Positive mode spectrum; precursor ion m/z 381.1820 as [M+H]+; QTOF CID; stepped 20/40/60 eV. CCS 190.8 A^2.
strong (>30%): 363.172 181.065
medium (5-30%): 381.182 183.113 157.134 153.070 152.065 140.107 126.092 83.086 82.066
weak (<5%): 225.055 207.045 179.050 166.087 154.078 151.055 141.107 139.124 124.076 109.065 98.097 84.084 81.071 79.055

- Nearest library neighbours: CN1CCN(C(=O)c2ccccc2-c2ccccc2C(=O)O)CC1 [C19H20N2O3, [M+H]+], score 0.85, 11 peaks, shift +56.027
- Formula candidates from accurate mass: C22H24N2O4 (+2.9 ppm), C22H24F4O (-4.2 ppm), C18H28F3O3P (+5.0 ppm), C27H24O2 (-7.6 ppm), C19H26ClFN4O (-8.4 ppm); 82 CHNOPSFCl formulas within 10 ppm
- Predicted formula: C22H24N2O4
- Tentative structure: CNC(=O)CC1CCN(C(=O)c2ccccc2-c2ccccc2C(=O)O)CC1
